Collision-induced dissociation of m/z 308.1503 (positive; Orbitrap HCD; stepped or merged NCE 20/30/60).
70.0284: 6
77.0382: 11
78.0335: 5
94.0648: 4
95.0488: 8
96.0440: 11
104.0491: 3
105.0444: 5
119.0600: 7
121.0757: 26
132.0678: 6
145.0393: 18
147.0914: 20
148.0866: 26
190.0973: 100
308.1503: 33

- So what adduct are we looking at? [M+H]+
- State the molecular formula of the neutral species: C17H17N5O
- Label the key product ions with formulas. 190.0973 C10H12N3O+, 148.0866 C8H10N3+, 121.0757 C7H9N2+
- What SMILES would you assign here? c1ccc(-c2noc(N3CCN(c4ccccn4)CC3)n2)cc1
- What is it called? 1-(3-PHENYL-1,2,4-OXADIAZOL-5-YL)-4-(PYRIDIN-2-YL)PIPERAZINE
